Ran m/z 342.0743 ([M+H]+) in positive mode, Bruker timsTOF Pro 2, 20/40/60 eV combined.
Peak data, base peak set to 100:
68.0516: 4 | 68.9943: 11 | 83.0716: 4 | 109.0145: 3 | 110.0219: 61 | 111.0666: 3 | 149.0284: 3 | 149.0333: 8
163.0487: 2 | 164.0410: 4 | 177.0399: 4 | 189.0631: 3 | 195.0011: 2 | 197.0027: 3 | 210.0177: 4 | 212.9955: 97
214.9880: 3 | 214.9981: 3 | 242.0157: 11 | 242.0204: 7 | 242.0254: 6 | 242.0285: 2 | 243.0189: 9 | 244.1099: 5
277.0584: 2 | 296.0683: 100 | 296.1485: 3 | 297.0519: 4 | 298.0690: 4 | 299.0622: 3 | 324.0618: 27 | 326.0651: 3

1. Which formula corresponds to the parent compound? C11H14F3N3O4S
2. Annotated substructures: carboxylic acid, sulfonamide, piperidine, pyrazole, trifluoromethyl
3. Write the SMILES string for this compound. Cn1ncc(S(=O)(=O)N2CCCC(C(=O)O)C2)c1C(F)(F)F
